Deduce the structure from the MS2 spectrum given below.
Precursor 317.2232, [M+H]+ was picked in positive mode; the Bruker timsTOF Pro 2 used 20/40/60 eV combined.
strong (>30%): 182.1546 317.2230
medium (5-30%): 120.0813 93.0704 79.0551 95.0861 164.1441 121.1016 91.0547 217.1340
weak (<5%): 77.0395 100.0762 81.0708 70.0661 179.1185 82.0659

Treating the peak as [M+H]+ leaves a neutral of 317.2232 - 1.0073 = 316.2159 Da.
Searched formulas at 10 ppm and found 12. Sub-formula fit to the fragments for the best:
C16H29FN2O3 -0.9 ppm, 74%
C19H28N2O2 +2.7 ppm, 89%
C12H25FN8O +7.6 ppm, 89%
C16H32N2O2S -8.0 ppm, 74%
Tied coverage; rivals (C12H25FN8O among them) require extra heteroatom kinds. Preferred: C19H28N2O2, +2.7 ppm, RDBE 7.
Peak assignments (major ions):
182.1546 C11H20NO+, loss of C8H9NO
120.0813 C8H10N+, loss of C11H19NO2
95.0861 C7H11+, loss of C12H18N2O2
93.0704 C7H9+, loss of C12H20N2O2
79.0551 C6H7+, loss of C13H22N2O2
Cleaved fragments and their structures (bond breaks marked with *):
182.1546 *CN(C)CC1CCC2(CCCC2)O1
95.0861 *CCC1(*)CCCC1
93.0704 *c1ccc(C)cc1
Structure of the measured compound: 2-[methyl({1-oxaspiro[4.4]nonan-2-yl}methyl)amino]-N-(4-methylphenyl)acetamide, C19H28N2O2, Cc1ccc(NC(=O)CN(C)CC2CCC3(CCCC3)O2)cc1.
